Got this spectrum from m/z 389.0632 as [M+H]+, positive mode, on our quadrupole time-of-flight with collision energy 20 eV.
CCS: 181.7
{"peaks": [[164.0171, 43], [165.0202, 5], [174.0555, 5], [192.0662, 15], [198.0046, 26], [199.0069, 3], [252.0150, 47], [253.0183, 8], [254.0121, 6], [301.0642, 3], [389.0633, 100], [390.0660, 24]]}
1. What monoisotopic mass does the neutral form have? 388.0551
2. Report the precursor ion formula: C18H17N2O4S2+
3. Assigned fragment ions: 252.0150 C11H10NO2S2+, 198.0046 C8H8NOS2+, 192.0662 C10H10NO3+, 174.0555 C10H8NO2+, 164.0171 C8H6NOS+
4. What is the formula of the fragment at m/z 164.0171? C8H6NOS+
5. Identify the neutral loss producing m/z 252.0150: C7H7NO2
6. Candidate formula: C18H16N2O4S2
7. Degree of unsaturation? 12
8. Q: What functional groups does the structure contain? amide, thioether, benzene ring, furan, thiazole
9. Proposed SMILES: O=C(CCSCc1csc(-c2ccco2)n1)Nc1ccc2c(c1)OCO2
